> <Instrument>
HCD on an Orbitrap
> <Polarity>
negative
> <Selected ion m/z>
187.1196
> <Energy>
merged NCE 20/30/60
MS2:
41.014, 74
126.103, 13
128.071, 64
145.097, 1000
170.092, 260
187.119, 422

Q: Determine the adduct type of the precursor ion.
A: [M-H]-
Q: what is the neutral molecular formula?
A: C7H16N4O2
Q: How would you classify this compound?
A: Carboxylic acids and derivatives / Amino acids, peptides, and analogues
Q: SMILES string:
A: NC(N)=NCCCCC(N)C(=O)O
Q: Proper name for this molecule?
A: L-Homoarginine
